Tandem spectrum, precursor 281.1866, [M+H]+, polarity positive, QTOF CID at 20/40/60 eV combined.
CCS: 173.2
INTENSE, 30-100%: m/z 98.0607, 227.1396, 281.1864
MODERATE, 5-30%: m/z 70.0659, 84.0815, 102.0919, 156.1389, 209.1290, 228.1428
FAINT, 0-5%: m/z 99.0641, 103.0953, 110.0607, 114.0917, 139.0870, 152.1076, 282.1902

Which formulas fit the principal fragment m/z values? 227.1396 C11H19N2O3+; 102.0919 C5H12NO+; 98.0607 C5H8NO+. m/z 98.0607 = C5H8NO+. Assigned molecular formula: C15H24N2O3. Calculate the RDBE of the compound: 5. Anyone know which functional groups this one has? amide, lactam, piperidine. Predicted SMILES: O=C1CCCC(C(=O)N2CCC(OCC3CC3)CC2)N1.
